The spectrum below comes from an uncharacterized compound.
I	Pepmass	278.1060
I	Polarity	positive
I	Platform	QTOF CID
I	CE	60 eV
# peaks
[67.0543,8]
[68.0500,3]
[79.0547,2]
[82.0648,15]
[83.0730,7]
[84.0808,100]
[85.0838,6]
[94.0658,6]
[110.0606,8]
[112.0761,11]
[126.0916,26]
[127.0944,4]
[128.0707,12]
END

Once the [M+H]+ adduct is accounted for, M = 278.1060 - 1.0073 = 277.0987 Da.
Mass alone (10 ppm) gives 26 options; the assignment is C11H19NO5S, error +1.2 ppm, RDBE 3.
Top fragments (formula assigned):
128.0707 C6H10NO2+, loss of C5H10O3S
126.0916 C7H12NO+, loss of C4H8O4S
112.0761 C6H10NO+, loss of C5H10O4S
110.0606 C6H8NO+, loss of C5H12O4S
84.0808 C5H10N+, loss of C6H10O5S; tetrahydropyridinium (piperidine type)
82.0648 C5H8N+, loss of C6H12O5S
67.0543 C5H7+, loss of C6H13NO5S
Pieces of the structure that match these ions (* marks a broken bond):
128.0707 *N1CCCC(C(=O)O)C1
126.0916 *CC(=O)N1CCCC(*)C1
84.0808 *C1CCCN(*)C1
82.0648 *C1CCCN(*)C1
The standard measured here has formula C11H19NO5S and structure CC(C)S(=O)(=O)CC(=O)N1CCCC(C(=O)O)C1.
Be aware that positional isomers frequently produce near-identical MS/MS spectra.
